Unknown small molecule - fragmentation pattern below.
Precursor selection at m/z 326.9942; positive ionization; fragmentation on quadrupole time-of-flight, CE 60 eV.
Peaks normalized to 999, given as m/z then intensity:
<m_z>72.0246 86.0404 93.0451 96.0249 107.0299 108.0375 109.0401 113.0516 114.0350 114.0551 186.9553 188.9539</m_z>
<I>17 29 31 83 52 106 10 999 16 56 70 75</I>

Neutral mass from [M+H]+: 326.9942 - 1.0073 = 325.9869 Da.
The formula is C13H9BrF2N2O (+0.9 ppm, RDBE 9).
Interpreting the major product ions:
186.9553 C7H5BrF+, loss of C6H5FN2O
108.0375 C7H5F+, loss of C6H5BrFN2O
96.0249 C5H3FN+, loss of C8H7BrFNO
93.0451 C5H5N2+, loss of C8H5BrF2O
Product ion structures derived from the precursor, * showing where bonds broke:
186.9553 *Cc1cc(F)ccc1Br
108.0375 *Cc1cc(F)ccc1*
96.0249 *c1ccncc1F
93.0451 *Nc1ccncc1*
It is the C13H9BrF2N2O compound drawn as c1(Br)ccc(F)cc1CC(=O)Nc1ccncc1F.
